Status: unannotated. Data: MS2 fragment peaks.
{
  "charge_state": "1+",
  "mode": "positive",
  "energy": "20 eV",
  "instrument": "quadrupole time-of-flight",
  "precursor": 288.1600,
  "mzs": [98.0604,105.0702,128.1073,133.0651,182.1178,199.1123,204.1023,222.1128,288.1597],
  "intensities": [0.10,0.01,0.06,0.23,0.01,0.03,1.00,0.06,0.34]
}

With [M+H]+ as the ion type, we get M = 288.1600 - 1.0073 = 287.1527.
Exam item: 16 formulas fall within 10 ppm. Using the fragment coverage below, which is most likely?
C17H21NO3 +2.0 ppm, 100%
C7H19F2N7O3 +3.4 ppm, 94%
C11H22N5O2P +5.6 ppm, 96%
C10H18FN7O2 +7.4 ppm, 96%
Best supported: C17H21NO3, mass error +2.0 ppm, RDBE 8.
Subformula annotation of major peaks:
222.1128 C12H16NO3+, loss of C5H6
204.1023 C12H14NO2+, loss of C5H8O
133.0651 C9H9O+, loss of C8H13NO2
128.1073 C7H14NO+, loss of C10H8O2
98.0604 C5H8NO+, loss of C12H14O2
Which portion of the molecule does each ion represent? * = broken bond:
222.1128 *OCCN(*)C(=O)C1CCc2ccccc2O1
204.1023 *CCN(*)C(=O)C1CCc2ccccc2O1
133.0651 *C1CCc2ccccc2O1
128.1073 *N1CCOCC12CCC2
Answer: C17H21NO3, c12ccccc1CCC(C(=O)N1CCOCC13CCC3)O2
